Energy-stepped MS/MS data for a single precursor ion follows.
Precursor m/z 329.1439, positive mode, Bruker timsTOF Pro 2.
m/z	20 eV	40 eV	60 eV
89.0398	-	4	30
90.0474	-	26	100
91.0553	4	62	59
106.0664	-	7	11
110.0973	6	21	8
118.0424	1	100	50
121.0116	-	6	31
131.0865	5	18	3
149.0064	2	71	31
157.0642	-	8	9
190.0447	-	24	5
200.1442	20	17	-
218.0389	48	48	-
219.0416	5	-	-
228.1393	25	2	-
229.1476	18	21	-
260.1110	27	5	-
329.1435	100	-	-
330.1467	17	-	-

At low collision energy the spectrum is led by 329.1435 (C17H21N4OS+); at high energy, 90.0474 (C7H6+) takes over.
{"adduct": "[M+H]+", "fragments": "260.1110 C15H18NOS+, 228.1393 C15H18NO+, 218.0389 C10H8N3OS+, 200.1442 C14H18N+, 190.0447 C9H8N3S+, 149.0064 C8H5OS+, 121.0116 C7H5S+, 110.0973 C7H12N+", "formula": "C17H20N4OS", "smiles": "O=C(c1ccc(CSc2nnc[nH]2)cc1)N1CCCC1C1CC1", "name": "3-({[4-(2-cyclopropylpyrrolidine-1-carbonyl)phenyl]methyl}sulfanyl)-4H-1,2,4-triazole"}
